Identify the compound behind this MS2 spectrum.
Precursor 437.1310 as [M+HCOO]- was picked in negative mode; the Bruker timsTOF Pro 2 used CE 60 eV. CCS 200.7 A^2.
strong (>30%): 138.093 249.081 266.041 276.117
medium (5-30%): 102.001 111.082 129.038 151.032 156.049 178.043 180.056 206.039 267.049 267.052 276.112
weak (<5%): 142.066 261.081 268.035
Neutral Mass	392.1325
Precursor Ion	C21H26ClN2O4S-
Fragments	266.041 C13H13ClNOS-; 249.081 C13H14ClN2O-; 151.032 C9H8Cl-; 138.093 C8H12NO-; 111.082 C7H11O-
Formula	C20H25ClN2O2S
Rdbe	9
Smiles	C1CCC(C(=O)N2CSCC2C(=O)NCC2(c3ccc(Cl)cc3)CC2)C1
